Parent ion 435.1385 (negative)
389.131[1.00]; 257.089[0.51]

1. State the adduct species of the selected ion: [M+HCOO]-
2. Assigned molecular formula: C15H18N8O5
3. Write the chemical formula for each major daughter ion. 389.131 C15H17N8O5-
4. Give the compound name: Regadenoson
5. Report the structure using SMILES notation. CNC(=O)c1cnn(-c2nc(N)c3ncn(C4OC(CO)C(O)C4O)c3n2)c1
6. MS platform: Orbitrap ID-X
7. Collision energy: NCE 20
